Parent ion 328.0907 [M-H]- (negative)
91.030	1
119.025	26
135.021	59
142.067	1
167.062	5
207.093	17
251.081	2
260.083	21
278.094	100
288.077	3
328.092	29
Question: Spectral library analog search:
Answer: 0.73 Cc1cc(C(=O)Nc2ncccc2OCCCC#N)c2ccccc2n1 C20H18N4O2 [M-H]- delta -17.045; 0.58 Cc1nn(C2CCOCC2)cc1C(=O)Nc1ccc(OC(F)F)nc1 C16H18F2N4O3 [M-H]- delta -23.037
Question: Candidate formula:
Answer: C17H13F2N3O2
Question: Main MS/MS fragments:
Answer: 278.094 C16H12N3O2-; 260.083 C16H10N3O-; 135.021 C6H3N2O2-; 119.025 C6H3N2O-
Question: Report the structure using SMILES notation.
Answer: Cc1ccc2cc(C(=O)Nc3ncccc3OC(F)F)ccc2n1
Question: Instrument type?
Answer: Bruker timsTOF Pro 2
Question: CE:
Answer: 20/40/60 eV combined
Question: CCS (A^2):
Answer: 176.3
